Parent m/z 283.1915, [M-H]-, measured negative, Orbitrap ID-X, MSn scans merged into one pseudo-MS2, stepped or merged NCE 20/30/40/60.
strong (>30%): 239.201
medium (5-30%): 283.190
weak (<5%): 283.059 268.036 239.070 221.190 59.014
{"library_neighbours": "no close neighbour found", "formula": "C16H28O4", "precursor_ion": "C16H27O4-", "fragments": "239.201 C15H27O2-", "rdbe": "3", "class": "Organoheterocyclic compounds / Oxepanes", "smiles": "CCCCCCC1OC23OC1CCC2CCC(O)C3O"}
